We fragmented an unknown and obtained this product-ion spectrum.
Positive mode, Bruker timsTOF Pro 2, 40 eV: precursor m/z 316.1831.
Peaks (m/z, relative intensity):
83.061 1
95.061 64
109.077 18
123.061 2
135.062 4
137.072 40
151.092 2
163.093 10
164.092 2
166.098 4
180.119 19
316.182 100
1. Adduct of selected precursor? [M+H]+
2. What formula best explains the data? C18H22FN3O
3. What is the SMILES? CC1CN(C(=O)CCc2cncn2C)CCc2ccc(F)cc21
